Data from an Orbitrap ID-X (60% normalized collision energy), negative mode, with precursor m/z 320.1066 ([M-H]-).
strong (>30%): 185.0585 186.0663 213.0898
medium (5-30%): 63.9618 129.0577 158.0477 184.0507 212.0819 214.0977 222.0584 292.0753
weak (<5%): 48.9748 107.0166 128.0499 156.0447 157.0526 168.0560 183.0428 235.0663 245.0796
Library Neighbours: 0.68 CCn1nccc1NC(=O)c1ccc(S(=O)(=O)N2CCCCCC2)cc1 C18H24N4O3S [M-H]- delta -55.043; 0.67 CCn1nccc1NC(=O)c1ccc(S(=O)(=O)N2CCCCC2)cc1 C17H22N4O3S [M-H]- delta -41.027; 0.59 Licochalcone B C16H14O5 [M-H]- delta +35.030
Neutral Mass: 321.1147
Candidate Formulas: C13H21FNO5P (-0.8 ppm), C8H22ClFN5O3P (+1.9 ppm), C15H19N3O3S (-2.6 ppm), C13H13F2N7O (-3.4 ppm); 27 CHNOPSFCl formulas within 5 ppm
Formula: C15H19N3O3S
Rdbe: 8
Smiles: CCCS(=O)(=O)Nc1cccc(-c2ccc(OCC)nn2)c1
